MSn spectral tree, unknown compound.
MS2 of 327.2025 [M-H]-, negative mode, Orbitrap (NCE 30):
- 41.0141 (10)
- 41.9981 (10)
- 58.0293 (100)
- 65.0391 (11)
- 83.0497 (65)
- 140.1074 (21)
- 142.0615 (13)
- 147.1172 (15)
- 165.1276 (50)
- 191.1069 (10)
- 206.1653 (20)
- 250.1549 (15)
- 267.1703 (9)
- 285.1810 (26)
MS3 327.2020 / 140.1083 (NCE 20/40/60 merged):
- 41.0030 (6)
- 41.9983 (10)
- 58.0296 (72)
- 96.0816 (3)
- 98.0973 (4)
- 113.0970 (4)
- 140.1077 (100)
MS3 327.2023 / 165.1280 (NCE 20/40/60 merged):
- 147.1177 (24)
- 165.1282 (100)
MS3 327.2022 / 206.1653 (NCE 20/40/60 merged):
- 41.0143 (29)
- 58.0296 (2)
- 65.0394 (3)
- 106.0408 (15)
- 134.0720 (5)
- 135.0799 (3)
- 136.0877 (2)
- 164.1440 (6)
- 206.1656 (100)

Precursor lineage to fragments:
C15H27N4O4-, minus C7H13N3O3 gives C8H14NO-
C15H27N4O4-, minus C4H10N4O3 gives C11H17O-
C15H27N4O4-, minus C3H7NO4 gives C12H20N3-
1. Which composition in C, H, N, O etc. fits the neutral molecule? C15H28N4O4
2. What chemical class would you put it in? Organic acids and derivatives > Carboxylic acids and derivatives > Amino acids, peptides, and analogues
3. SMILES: CCC(CC)C(NC(C)=O)C1C(N=C(N)N)CC(C(=O)O)C1O
4. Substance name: Peramivir
